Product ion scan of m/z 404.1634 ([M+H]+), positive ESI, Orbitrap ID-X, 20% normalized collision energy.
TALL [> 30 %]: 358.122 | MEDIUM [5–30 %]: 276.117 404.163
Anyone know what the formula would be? C20H25N3O4S. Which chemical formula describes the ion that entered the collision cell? C20H26N3O4S+. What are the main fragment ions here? 358.122 C18H20N3O3S+; 276.117 C14H18N3OS+. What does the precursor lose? C2H6O (ethanol) to 358.122. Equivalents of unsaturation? 10. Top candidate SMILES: s1c(-c2ccccc2OC)nnc1C1CCN(C(=O)CCC(=O)OCC)CC1.
